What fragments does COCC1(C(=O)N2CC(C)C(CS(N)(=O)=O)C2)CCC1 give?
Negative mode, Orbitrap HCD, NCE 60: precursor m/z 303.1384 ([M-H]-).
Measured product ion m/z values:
mz,intensity
61.9702,66
63.9620,28
64.9699,23
78.9730,33
79.9808,100
